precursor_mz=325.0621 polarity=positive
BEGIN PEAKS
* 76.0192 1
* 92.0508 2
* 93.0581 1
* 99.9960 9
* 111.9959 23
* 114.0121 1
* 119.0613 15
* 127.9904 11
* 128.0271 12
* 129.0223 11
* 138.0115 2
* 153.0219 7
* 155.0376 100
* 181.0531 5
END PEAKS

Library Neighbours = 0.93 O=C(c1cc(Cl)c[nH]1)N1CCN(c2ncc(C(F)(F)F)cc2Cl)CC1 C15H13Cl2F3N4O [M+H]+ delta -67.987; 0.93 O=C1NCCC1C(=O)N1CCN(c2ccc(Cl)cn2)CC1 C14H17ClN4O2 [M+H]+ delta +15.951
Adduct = [M+H]+
Formula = C14H14Cl2N4O
Groups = amide, pyridine, piperazine, aryl chloride
Smiles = O=C(c1cc(Cl)c[nH]1)N1CCN(c2ncccc2Cl)CC1
Instrument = Bruker timsTOF Pro 2
Collision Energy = 60 eV
Ccs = 169.0
